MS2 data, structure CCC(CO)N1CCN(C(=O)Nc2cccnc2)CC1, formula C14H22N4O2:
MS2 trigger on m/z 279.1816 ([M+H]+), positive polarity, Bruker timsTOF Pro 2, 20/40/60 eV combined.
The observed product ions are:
TALL (above 30% of base peak):
121.0402 [C6H5N2O+] 159.1502 [C8H19N2O+]
MEDIUM (5-30%):
87.0902
SHORT (below 5%):
98.0948 116.1065 [C6H14NO+] 148.0877 [C8H10N3+] 108.0820 [C7H10N+] 79.0376 78.0353 [C5H4N+]
